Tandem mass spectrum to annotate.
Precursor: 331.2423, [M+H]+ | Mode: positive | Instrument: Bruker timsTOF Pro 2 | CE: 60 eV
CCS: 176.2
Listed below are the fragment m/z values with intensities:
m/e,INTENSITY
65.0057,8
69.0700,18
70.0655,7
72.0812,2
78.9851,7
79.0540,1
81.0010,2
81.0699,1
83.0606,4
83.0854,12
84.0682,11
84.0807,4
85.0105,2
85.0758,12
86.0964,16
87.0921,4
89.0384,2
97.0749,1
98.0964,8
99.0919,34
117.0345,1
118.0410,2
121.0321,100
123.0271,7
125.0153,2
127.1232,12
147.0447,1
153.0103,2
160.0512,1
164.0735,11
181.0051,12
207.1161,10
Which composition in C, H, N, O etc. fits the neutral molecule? C17H34N2O2S
Annotated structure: CC(C)C1CCC(N2CCN(CCCS(C)(=O)=O)CC2)CC1
Which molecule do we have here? 1-(3-methanesulfonylpropyl)-4-[4-(propan-2-yl)cyclohexyl]piperazine
